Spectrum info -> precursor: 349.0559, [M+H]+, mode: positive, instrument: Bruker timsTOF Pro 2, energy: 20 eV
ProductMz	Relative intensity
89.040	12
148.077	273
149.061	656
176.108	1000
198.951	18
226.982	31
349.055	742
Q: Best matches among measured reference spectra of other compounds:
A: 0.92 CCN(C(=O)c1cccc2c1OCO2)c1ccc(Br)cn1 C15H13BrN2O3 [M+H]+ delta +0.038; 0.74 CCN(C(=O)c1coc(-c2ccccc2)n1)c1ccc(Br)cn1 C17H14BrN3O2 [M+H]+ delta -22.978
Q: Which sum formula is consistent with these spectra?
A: C16H17BrN2O2
Q: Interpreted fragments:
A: 226.982 C8H8BrN2O+; 176.108 C11H14NO+; 149.061 C9H9O2+; 148.077 C9H10NO+
Q: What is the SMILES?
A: CCN(C(=O)c1ccc(COC)cc1)c1ccc(Br)cn1
